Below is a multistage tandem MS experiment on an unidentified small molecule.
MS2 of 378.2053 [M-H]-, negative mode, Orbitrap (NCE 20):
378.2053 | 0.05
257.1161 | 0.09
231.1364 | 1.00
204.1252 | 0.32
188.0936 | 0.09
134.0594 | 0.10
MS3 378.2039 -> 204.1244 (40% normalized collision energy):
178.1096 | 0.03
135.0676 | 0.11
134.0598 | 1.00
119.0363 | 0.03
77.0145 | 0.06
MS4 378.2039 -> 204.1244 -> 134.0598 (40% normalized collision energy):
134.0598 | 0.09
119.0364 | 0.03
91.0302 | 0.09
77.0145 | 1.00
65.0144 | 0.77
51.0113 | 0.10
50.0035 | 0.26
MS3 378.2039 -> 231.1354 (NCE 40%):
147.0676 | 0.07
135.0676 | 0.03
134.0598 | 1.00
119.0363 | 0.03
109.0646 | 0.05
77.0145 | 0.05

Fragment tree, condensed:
C20H24N7O- -(C10H10N2O)-> C10H14N5- -(C4H8N)-> C6H6N4-
C20H24N7O- -(C9H9NO)-> C11H15N6-
1. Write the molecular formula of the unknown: C20H25N7O
2. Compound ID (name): 4-{3-ETHYL-[1,2,4]TRIAZOLO[4,3-B]PYRIDAZIN-7-YL}-N-(4-ETHYLPHENYL)PIPERAZINE-1-CARBOXAMIDE
3. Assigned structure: CCc1ccc(NC(=O)N2CCN(c3cnn4c(CC)nnc4c3)CC2)cc1
